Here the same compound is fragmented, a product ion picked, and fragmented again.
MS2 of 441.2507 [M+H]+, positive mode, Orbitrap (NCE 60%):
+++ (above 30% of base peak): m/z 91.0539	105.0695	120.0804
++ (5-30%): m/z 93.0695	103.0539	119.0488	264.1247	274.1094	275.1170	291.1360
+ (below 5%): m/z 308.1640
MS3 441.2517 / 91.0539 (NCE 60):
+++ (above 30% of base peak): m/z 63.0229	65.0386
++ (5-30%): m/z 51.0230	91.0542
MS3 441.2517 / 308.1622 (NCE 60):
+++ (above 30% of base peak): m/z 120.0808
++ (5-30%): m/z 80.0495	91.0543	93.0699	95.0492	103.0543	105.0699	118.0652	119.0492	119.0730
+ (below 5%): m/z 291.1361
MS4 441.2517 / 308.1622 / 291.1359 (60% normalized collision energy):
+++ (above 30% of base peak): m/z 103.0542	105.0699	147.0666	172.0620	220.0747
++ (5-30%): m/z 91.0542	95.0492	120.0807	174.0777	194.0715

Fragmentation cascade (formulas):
C25H29N8+, minus C18H22N8 gives C7H7+
C25H29N8+, minus C9H11N gives C16H18N7+, minus H3N gives C16H15N6+
Formula:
C25H28N8
Best-matching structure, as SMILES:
NCc1cccc(CNc2ncnc3c(N4CCN(Cc5ccccc5)CC4)ncnc23)c1
